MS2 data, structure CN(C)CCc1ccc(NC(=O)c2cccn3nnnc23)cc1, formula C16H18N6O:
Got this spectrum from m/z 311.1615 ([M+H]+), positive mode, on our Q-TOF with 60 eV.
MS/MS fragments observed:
- 77.040 28
- 91.055 100
- 93.045 11
- 103.055 24
- 104.054 10
- 117.058 12
- 118.066 38
- 119.025 10
- 119.073 22
- 120.081 23
- 128.050 42
- 166.064 10
- 167.070 10
- 168.070 14
- 182.074 14
- 183.080 12
- 192.069 11
- 193.075 11
- 194.075 12
- 208.088 20
